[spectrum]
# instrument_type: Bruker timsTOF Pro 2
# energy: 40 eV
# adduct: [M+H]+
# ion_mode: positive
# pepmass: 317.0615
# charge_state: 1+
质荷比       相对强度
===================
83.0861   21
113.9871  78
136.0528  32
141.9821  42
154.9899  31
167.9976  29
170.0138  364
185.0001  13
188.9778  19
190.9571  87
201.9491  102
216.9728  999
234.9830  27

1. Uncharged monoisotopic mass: 316.0536
2. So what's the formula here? C14H17ClO4S
3. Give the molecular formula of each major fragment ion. 216.9728 C8H6ClO3S+; 201.9491 C7H3ClO3S+; 170.0138 C8H7ClO2+
4. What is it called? 6-chloro-7-cyclopentylmethanesulfonyl-2,3-dihydro-1,4-benzodioxine
5. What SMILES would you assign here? O=S(=O)(CC1CCCC1)c1cc2c(cc1Cl)OCCO2
